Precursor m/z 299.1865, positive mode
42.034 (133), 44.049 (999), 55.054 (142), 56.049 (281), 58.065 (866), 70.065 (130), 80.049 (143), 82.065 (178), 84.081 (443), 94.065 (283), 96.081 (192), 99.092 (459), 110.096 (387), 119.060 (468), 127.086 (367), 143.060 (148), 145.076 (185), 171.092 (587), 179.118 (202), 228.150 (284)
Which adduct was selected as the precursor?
[M+H]+
Calc. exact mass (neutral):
298.1794
Which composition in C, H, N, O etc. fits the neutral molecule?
C17H22N4O
Precursor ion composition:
C17H23N4O+
Determine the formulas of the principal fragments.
171.092 C11H11N2+, 58.065 C3H8N+, 44.049 C2H6N+
Propose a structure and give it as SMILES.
CN1CCC(N2CCC(c3c[nH]c4ncccc34)CC2)C1=O
Instrument:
Orbitrap ID-X
Energy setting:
NCE 60
